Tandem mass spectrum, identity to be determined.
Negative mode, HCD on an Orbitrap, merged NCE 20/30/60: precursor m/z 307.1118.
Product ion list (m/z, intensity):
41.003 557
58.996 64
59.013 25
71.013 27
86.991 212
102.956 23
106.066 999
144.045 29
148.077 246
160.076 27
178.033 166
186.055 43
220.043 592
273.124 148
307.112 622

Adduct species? [M-H]-
MONOISOTOPIC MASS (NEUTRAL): 308.1195
Deduce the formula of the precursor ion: C15H19N2O3S-
Exercise: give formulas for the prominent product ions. 220.043 C11H10NO2S-, 148.077 C9H10NO-, 106.066 C7H8N-, 86.991 C3H3OS-, 41.003 C2HO-
Give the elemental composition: C15H20N2O3S
Record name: N-(4-methylphenyl)-2-{[2-(4-morpholinyl)-2-oxoethyl]sulfanyl}acetamide
Can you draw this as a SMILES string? Cc1ccc(NC(=O)CSCC(=O)N2CCOCC2)cc1
